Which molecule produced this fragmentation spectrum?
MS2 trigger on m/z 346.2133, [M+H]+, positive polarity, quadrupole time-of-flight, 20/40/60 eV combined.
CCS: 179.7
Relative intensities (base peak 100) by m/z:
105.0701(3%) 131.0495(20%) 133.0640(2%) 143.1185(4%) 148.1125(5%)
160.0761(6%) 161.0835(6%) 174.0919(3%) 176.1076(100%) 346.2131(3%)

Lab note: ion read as [M+H]+, so M = 346.2133 - 1.0073 = 345.2060 Da.
For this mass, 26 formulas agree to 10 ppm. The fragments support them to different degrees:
C12H27N9OS +0.3 ppm, 81%
C19H27N3O3 +2.3 ppm, 100%
C13H28N7O2P +5.3 ppm, 81%
C24H27NO -9.4 ppm, 96%
C19H27N3O3 accounts for m/z 143.1185 as C7H15N2O+, something the runner-up C24H27NO cannot do.
Formula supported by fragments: C19H27N3O3, +2.3 ppm, RDBE 8.
Interpreting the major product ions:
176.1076 C11H14NO+, loss of C8H14N2O2
161.0835 C10H11NO+, loss of C9H17N2O2
160.0761 C10H10NO+, loss of C9H18N2O2
148.1125 C10H14N+, loss of C9H14N2O3
143.1185 C7H15N2O+, loss of C12H13NO2
131.0495 C9H7O+, loss of C10H21N3O2
Parts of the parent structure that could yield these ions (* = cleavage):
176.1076 *C1(N(C)C)COc2ccccc2C1
143.1185 *N1CCCC(NC(C)=O)C1
131.0495 *C1(*)COc2ccccc2C1
Note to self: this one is CC(=O)NC1CCCN(C(=O)C2(N(C)C)COc3ccccc3C2)C1, C19H27N3O3.
